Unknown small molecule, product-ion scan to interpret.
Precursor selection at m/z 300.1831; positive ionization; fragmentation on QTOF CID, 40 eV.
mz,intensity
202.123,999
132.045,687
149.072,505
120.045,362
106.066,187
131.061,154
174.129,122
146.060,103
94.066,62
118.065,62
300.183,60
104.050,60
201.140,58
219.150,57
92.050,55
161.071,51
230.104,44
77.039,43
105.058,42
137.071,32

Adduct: [M+H]+
Formula: C16H21N5O
Smiles: O=C(NCc1c[nH]nn1)c1ccc(N2CCCCCC2)cc1
